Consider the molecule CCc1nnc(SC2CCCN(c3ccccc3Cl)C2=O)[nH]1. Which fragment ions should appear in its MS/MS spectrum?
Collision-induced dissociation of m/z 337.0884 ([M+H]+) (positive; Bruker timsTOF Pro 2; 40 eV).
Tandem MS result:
180.0582 999 C10H11ClN+
212.0302 439 C10H11ClNS+
98.0719 291 C4H8N3+
208.0529 155 C11H11ClNO+
182.0749 114 C8H12N3S+
130.0441 105 C4H8N3S+
240.0248 96 C11H11ClNOS+
209.0597 88
138.0112 81 C7H5ClN+
176.0531 61 C10H10NS+
